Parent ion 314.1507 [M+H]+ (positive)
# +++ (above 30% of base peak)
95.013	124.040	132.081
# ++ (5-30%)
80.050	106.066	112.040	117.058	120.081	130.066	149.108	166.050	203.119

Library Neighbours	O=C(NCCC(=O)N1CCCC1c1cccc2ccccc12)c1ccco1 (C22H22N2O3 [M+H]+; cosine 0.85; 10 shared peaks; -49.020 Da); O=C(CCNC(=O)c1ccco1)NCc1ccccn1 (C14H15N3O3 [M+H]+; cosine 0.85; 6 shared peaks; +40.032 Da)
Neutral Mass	313.1426
Formula	C17H19N3O3
Smiles	O=C(NCCC(=O)N1CCCC1c1cccnc1)c1ccco1
Name	N-{3-oxo-3-[2-(pyridin-3-yl)pyrrolidin-1-yl]propyl}furan-2-carboxamide
Instrument	Bruker timsTOF Pro 2
Collision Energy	40 eV
Ccs	168.0
